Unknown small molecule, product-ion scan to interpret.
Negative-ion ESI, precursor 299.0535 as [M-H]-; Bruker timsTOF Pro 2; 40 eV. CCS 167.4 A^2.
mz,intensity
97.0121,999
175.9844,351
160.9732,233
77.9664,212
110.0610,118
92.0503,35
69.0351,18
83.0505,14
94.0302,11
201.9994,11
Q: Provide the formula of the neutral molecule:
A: C12H16N2O3S2
Q: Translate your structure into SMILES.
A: Cc1ccc(S(=O)(=O)NCCc2c(C)noc2C)s1
